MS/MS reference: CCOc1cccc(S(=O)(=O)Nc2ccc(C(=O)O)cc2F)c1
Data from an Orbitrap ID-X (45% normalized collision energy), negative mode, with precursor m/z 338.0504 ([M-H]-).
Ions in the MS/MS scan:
Ion at 181.0528, int. 999 / Ion at 245.0147, int. 635 / Ion at 153.0579, int. 402 / Ion at 265.0210, int. 295 / Ion at 185.0272, int. 183 / Ion at 92.0263, int. 144 / Ion at 153.0376, int. 140 / Ion at 110.0407, int. 136 / Ion at 154.0305, int. 125 / Ion at 209.0841, int. 120 / Ion at 155.9882, int. 110 / Ion at 184.0398, int. 100 / Ion at 63.9620, int. 99 / Ion at 200.0513, int. 99 / Ion at 294.0603, int. 98 / Ion at 182.0607, int. 91
